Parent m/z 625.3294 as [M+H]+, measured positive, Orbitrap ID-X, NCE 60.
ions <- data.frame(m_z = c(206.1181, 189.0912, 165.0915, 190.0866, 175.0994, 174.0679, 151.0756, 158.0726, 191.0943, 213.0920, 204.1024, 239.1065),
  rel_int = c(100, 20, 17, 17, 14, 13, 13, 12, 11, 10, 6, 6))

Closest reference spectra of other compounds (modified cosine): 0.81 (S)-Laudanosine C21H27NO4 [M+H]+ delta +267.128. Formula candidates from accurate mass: C33H50F2N2O3S2 (-1.6 ppm), C31H50ClN4O5P (+2.2 ppm), C38H44N2O6 (+3.5 ppm), C35H48ClF3O4 (+4.5 ppm); 255 CHNOPSFCl formulas within 5 ppm. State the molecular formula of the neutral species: C38H44N2O6. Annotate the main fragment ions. 206.1181 C12H16NO2+, 190.0866 C11H12NO2+, 189.0912 C12H13O2+, 175.0994 C11H13NO+, 165.0915 C10H13O2+. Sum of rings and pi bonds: 18. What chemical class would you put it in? Isoquinolines and derivatives / Benzylisoquinolines. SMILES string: COc1cc2c(cc1OC)C(Cc1ccc(Oc3cc(CC4c5cc(OC)c(OC)cc5CCN4C)ccc3O)cc1)N(C)CC2. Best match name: Dauricine. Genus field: Menispermum.
